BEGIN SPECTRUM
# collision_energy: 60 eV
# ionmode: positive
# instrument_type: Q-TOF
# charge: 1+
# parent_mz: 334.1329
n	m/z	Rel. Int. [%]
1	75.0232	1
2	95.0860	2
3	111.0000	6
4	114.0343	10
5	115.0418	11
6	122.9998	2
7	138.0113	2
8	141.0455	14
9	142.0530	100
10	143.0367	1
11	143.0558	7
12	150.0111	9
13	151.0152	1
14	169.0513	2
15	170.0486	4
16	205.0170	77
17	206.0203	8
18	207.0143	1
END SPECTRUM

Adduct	[M+H]+
Formula	C17H20ClN3O2
Name	1-(4-chlorophenyl)-N-[1-(oxan-4-yl)ethyl]-1H-pyrazole-3-carboxamide
Smiles	c1cc(Cl)ccc1-n1ccc(C(=O)NC(C)C2CCOCC2)n1
